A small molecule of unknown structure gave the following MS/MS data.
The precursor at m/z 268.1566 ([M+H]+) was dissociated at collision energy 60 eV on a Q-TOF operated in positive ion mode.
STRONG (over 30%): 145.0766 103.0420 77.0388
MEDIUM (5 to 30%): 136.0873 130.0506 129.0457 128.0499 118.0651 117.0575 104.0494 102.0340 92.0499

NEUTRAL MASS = 267.1484
PRECURSOR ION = C15H18N5+
FRAGMENTS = 145.0766 C9H9N2+; 128.0499 C9H6N+; 77.0388 C6H5+
DIAGNOSTIC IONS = 77.0388 = phenyl
FORMULA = C15H17N5
RDBE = 10
GROUPS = aniline nitrogen, benzene ring, imidazole, pyrimidine
SMILES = c1(C)ccnc(N(C)Cc2nc3ccccc3n2C)n1
